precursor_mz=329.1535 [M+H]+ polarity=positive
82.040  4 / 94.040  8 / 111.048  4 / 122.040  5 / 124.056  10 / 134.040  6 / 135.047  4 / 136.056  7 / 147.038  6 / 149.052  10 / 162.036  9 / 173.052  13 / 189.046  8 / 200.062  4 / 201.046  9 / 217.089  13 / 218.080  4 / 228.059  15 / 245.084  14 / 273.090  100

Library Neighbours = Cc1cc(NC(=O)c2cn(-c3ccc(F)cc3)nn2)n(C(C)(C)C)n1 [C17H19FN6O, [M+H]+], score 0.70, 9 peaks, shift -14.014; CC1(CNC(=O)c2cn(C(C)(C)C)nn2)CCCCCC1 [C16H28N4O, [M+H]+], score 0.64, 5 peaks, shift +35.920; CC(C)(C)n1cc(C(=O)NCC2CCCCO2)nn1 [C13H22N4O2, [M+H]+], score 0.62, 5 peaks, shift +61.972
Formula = C16H17FN6O
Fragments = 273.090 C12H10FN6O+; 94.040 C4H4N3+; 82.040 C3H4N3+
Neutral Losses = C4H8 (butene) to 273.090
Smiles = CC(C)(C)n1cc(NC(=O)c2cn(-c3ccc(F)cc3)nn2)cn1
Instrument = Bruker timsTOF Pro 2
Collision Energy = stepped 20/40/60 eV
Ccs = 187.7
